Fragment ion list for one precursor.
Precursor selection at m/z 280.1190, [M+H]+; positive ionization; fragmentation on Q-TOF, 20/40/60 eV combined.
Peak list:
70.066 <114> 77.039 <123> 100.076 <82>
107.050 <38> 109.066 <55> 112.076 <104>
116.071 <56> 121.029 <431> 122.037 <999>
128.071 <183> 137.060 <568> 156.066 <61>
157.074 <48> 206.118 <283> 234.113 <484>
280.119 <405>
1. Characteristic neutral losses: CH2O2 (formic acid (or H2O + CO)) to 234.113
2. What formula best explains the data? C14H17NO5
3. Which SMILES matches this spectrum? COc1ccccc1OCC(=O)N1CCCC1C(=O)O
